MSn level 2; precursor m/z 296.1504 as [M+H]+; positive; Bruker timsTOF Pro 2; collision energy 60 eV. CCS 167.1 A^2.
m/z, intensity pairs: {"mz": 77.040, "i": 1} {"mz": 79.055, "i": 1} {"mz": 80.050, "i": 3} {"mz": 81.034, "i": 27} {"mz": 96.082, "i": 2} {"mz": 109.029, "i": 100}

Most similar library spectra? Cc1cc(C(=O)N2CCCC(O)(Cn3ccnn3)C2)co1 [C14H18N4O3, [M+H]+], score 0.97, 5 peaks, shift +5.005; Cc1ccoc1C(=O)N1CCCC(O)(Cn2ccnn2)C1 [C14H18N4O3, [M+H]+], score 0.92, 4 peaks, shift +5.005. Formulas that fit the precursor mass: C8H18F5N5O (-0.1 ppm), C15H21NO5 (+3.9 ppm), C14H22N3O2P (-6.2 ppm), C10H19F2N5O3 (-8.4 ppm), C8H18FN7O4 (+9.1 ppm); 19 CHNOPSFCl formulas within 10 ppm. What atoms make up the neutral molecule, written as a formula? C15H21NO5. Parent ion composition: C15H22NO5+. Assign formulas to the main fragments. 109.029 C6H5O2+, 81.034 C5H5O+. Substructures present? carboxylic acid, amide, furan. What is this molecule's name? 3-ethoxy-2,2-dimethyl-1-(5-methylfuran-3-amido)cyclobutane-1-carboxylic acid. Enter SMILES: CCOC1CC(NC(=O)c2coc(C)c2)(C(=O)O)C1(C)C.
